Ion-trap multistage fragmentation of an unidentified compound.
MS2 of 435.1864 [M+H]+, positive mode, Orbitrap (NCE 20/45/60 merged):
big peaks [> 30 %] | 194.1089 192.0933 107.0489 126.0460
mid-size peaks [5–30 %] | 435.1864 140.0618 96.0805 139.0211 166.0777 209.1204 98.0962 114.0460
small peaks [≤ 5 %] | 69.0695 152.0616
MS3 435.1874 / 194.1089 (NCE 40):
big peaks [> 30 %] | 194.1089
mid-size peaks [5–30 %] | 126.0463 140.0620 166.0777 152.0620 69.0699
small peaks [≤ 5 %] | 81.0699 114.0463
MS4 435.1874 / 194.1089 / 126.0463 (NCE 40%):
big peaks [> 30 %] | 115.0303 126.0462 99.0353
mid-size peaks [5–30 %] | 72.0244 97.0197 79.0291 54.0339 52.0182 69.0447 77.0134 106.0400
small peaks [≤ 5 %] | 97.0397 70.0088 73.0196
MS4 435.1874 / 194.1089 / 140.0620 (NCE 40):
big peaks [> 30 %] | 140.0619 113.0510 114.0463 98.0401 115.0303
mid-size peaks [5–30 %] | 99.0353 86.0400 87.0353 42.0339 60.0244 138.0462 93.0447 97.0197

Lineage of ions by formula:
C21H28FN4O3S+, minus C11H15NO3S gives C10H13FN3+, minus C5H8 gives C5H5FN3+
C21H28FN4O3S+, minus C11H15NO3S gives C10H13FN3+, minus C4H6 gives C6H7FN3+
Formula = C21H27FN4O3S
Smiles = CC(C)S(=O)(=O)c1ccc(CC(=O)NCC2CCN(c3ncc(F)cn3)CC2)cc1
